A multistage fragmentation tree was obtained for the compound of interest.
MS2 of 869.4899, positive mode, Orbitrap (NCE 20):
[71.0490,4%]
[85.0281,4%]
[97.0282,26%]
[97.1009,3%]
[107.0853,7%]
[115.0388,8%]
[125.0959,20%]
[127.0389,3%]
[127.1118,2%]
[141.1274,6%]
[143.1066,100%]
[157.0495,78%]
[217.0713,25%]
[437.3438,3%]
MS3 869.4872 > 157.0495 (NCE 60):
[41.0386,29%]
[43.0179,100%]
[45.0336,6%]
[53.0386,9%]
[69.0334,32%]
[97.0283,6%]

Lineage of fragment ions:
C45H73O16+ -(C38H64O12)-> C7H9O4+
- How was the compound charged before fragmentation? [M+H]+
- Based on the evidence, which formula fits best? C45H72O16
- What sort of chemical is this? Steroids and steroid derivatives / Steroidal glycosides
- Compound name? Astragaloside I
- Annotated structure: C1(O)COC(OC2CCC34CC35CCC3(C)C(C6(C)CCC(C(C)(C)O)O6)C(O)CC3(C)C5CC(OC3OC(CO)C(O)C(O)C3O)C4C2(C)C)C(OC(C)=O)C1OC(C)=O
